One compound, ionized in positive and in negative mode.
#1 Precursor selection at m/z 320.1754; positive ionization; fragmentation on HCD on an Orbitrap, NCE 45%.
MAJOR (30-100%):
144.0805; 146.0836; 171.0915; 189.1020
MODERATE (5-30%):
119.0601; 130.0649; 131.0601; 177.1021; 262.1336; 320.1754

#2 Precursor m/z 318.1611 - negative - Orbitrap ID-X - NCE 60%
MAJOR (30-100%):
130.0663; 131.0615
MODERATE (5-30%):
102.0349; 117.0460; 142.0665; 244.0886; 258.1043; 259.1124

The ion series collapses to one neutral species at 319.1681 from 320.1754 as [M+H]+, 319.1684 from 318.1611 as [M-H]-.
Deduce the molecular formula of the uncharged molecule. C20H21N3O. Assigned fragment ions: from the [M-H]- precursor, 258.1043 C17H12N3-, 244.0886 C16H10N3-, 131.0615 C8H7N2-, 130.0663 C9H8N-, 102.0349 C7H4N-. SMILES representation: Cc1[nH]c2ccccc2c1Cc1nc2ccccc2n1CC(C)O.
